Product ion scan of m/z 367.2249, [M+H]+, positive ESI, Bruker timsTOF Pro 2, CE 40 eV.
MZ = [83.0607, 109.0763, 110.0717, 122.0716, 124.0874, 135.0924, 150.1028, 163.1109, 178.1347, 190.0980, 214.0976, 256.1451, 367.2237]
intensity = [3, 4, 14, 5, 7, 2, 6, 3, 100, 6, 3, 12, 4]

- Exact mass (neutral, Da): 366.2168
- What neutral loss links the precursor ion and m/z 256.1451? C5H9N3
- Which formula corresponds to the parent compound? C20H26N6O
- Equivalents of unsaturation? 11
- Tentative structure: c1c(C)nn(C)c1N1CCCC(Nc2nc(C)nc3ccc(OC)cc23)C1
